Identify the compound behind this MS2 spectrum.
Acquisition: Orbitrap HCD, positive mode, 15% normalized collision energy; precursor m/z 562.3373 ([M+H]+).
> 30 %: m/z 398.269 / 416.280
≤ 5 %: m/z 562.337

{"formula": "C31H47NO8", "smiles": "CC=C(C)C(O)C(C)C=C(C)C=CCC(C)=CCc1nc(OC)c(OC)c(OC2OC(C)C(O)C(O)C2O)c1C", "name": "3'-Deoxytalopiericidin A1"}
